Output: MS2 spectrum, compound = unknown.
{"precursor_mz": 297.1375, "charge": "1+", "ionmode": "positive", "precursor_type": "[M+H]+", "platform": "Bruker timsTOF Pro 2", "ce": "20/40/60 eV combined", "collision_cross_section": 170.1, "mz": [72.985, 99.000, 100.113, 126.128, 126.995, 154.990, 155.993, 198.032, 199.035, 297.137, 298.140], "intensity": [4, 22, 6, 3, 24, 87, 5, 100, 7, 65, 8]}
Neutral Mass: 296.1292
Precursor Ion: C15H22ClN2O2+
Fragments: 198.032 C9H9ClNO2+, 154.990 C7H4ClO2+, 126.995 C6H4ClO+, 100.113 C6H14N+, 99.000 C5H4Cl+
Formula: C15H21ClN2O2
Rdbe: 6
Groups: amide, phenol, tertiary amine, benzene ring, aryl chloride
Smiles: N1(CCNC(=O)c2cc(O)ccc2Cl)CCCCCC1
Name: N-[2-(azepan-1-yl)ethyl]-2-chloro-5-hydroxybenzamide
